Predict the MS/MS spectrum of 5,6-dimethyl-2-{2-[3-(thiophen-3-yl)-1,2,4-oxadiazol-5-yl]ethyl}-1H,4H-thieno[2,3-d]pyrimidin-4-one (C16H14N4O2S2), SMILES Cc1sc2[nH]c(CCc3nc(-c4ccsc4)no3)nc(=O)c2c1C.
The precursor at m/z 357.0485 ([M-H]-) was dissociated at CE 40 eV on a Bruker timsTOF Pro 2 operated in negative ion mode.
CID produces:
{'116.0503': 0.04; '123.0022': 0.17 [C5H3N2S-]; '151.0087': 0.10; '152.0167': 0.04; '179.0282': 0.12 [C8H7N2OS-]; '193.0434': 1.00 [C9H9N2OS-]; '203.0264': 0.11; '205.0443': 0.46 [C10H9N2OS-]; '220.0570': 0.03; '232.0337': 0.03; '232.0563': 0.07}
